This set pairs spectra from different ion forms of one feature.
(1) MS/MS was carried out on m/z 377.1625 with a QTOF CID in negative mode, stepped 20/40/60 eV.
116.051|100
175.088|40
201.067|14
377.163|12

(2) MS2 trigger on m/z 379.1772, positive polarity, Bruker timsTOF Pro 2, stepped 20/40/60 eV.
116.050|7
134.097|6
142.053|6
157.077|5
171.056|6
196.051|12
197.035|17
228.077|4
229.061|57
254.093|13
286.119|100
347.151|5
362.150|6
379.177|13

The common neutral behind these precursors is 378.1698 from 377.1625 as [M-H]-, 378.1699 from 379.1772 as [M+H]+.
FORMULA: C21H22N4O3
FRAGMENTS: from the [M-H]- precursor, 201.067 C11H9N2O2-, 175.088 C10H11N2O-, 116.051 C8H6N-
SMILES: COC(=O)c1cc(C(=O)NC(C)CNc2ccccc2)n(-c2ccccc2)n1
